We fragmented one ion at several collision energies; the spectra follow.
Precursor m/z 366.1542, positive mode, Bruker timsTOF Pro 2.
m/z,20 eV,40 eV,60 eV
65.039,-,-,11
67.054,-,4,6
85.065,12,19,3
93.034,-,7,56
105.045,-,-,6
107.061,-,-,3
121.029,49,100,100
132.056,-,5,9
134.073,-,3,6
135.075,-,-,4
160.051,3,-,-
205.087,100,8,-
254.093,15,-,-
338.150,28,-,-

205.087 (C12H13O3+) rules the low-energy spectrum, and 121.029 (C7H5O2+) rules the high-energy one.
Adduct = [M+H]+
Formula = C19H19N5O3
Smiles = O=C(Nc1ccc(-n2cnnn2)cc1)c1ccc(OCC2CCCO2)cc1
